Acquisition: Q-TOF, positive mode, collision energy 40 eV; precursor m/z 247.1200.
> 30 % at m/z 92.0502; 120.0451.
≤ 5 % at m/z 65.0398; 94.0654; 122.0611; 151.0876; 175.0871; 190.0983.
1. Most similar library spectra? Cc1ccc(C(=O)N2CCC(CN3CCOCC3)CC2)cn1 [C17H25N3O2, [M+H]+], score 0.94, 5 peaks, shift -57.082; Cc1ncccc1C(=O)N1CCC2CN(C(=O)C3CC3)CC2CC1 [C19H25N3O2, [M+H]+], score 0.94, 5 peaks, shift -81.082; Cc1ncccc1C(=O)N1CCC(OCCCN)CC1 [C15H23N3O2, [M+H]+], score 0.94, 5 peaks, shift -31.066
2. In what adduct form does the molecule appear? [M+H]+
3. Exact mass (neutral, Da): 246.1117
4. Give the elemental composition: C12H14N4O2
5. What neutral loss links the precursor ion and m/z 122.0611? C5H7N3O
6. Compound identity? N,5-dimethyl-N-[(5-methyl-1,2,4-oxadiazol-3-yl)methyl]pyridine-3-carboxamide
7. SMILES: Cc1cncc(C(=O)N(C)Cc2noc(C)n2)c1
